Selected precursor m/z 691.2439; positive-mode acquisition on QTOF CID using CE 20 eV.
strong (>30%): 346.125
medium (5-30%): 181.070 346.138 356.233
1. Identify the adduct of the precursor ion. [2M+H]+
2. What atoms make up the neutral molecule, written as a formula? C19H17F2NO3
